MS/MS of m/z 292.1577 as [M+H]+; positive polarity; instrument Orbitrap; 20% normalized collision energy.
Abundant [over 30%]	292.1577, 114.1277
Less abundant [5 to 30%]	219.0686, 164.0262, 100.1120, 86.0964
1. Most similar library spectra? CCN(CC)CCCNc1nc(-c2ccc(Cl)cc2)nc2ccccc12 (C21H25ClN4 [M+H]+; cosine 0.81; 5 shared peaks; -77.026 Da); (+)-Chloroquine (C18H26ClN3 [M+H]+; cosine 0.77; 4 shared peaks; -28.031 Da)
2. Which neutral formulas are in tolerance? C16H22ClN3 (+0.7 ppm), C6H20ClF2N9 (+2.1 ppm), C14H18FN5O (+3.0 ppm); 10 CHNOPSFCl formulas within 5 ppm
3. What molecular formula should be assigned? C16H22ClN3
4. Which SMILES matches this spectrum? CCN(CC)CCCNc1ccnc2cc(Cl)ccc12
5. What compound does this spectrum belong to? AQ-13 free base
